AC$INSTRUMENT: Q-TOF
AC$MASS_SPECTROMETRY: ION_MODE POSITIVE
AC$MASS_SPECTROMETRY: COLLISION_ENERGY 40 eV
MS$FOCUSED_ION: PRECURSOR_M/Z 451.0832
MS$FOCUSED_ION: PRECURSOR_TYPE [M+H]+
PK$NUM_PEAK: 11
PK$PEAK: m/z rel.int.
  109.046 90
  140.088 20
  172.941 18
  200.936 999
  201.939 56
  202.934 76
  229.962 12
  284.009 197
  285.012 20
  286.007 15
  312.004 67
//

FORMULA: C21H21BrF2N2O2
NAME: 1-(4-bromo-3-fluorobenzoyl)-N-[(3-fluorophenyl)methyl]-N-methylpiperidine-3-carboxamide
SMILES: CN(Cc1cccc(F)c1)C(=O)C1CCCN(C(=O)c2ccc(Br)c(F)c2)C1
